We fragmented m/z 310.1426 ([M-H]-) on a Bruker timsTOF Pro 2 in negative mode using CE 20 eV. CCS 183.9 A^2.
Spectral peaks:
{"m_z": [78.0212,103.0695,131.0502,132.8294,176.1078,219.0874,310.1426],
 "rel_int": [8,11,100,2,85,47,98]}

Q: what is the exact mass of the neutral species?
311.1495
Which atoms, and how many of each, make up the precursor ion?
C15H16N7O-
Annotated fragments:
219.0874 C8H9N7O-; 176.1078 C11H14NO-; 131.0502 C9H7O-
Which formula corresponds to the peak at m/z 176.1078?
C11H14NO-
Which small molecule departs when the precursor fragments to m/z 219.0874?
C7H7
Based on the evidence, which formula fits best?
C15H17N7O
How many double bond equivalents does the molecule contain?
11
Which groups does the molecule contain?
amide; aniline nitrogen; benzene ring
Compound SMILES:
CN(C)C(=O)C(Cc1ccccc1)Nc1ccc2nnnn2n1
